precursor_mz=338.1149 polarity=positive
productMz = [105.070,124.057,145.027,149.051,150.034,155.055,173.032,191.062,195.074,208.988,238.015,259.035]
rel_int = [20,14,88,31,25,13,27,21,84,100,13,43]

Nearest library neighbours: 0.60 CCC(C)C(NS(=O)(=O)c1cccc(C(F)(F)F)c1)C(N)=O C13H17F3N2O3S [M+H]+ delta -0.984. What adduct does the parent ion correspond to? [M+NH4]+. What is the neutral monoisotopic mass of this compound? 320.0806. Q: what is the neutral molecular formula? C13H15F3N2O2S. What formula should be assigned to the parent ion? C13H19F3N3O2S+. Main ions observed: 259.035 C10H9F2N2O2S+, 238.015 C8H7F3NO2S+, 208.988 C7H4F3O2S+, 145.027 C7H4F3+. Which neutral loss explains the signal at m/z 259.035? C3H10FN. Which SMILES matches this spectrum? CC(C)N(CCC#N)S(=O)(=O)c1ccc(C(F)(F)F)cc1. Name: N-(2-cyanoethyl)-N-(propan-2-yl)-4-(trifluoromethyl)benzene-1-sulfonamide. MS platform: Bruker timsTOF Pro 2. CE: 40 eV. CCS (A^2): 174.6.
